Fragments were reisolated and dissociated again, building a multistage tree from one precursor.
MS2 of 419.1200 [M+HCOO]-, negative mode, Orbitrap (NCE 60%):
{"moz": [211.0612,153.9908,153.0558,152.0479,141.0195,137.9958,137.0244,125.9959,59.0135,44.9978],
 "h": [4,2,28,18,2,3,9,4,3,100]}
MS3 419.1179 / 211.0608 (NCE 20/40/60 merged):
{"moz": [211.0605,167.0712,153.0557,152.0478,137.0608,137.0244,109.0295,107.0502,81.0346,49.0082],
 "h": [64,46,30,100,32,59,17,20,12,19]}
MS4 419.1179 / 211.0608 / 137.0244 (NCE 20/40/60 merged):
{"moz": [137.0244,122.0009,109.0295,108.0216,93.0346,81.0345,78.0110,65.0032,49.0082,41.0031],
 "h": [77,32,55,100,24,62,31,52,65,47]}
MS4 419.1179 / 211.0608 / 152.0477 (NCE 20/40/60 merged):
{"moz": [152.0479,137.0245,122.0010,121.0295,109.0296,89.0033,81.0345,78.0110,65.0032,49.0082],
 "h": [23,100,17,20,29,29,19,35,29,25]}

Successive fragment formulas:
C17H23O12-, minus C7H12O7 gives C10H11O5-, minus C2H3O2 gives C8H8O3-
Formula: C16H22O10
Name: C16H22O10
Smiles: COc1cc(C(=O)OC2OC(CO)C(O)C(O)C2O)cc(OC)c1OC
